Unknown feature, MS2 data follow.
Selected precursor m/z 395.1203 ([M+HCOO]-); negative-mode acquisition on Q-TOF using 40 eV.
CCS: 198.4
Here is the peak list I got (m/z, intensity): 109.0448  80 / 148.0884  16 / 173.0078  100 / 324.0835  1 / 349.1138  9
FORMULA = C16H19FN4O2S
NAME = N-[1-(2-fluoro-6-methylbenzenesulfonyl)piperidin-4-yl]pyridazin-3-amine
SMILES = Cc1cccc(F)c1S(=O)(=O)N1CCC(Nc2cccnn2)CC1
